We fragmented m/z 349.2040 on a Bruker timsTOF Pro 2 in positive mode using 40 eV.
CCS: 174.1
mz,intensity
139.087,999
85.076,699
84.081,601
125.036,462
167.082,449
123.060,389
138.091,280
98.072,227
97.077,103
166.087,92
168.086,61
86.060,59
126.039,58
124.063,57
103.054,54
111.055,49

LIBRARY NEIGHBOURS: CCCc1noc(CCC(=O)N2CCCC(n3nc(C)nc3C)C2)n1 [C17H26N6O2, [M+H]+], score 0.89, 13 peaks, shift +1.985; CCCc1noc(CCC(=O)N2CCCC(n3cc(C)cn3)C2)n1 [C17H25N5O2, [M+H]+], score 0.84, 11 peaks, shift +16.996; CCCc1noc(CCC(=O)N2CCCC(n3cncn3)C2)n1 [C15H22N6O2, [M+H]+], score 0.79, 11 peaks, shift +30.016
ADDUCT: [M+H]+
FORMULA: C18H25FN4O2
FRAGMENTS: 167.082 C8H11N2O2+; 139.087 C7H11N2O+; 123.060 C8H8F+; 98.072 C4H8N3+; 97.077 C5H9N2+; 86.060 C4H8NO+; 85.076 C4H9N2+; 84.081 C5H10N+
SMILES: CC(CC(=O)NC(C)(C)c1noc(CN(C)C)n1)c1ccc(F)cc1
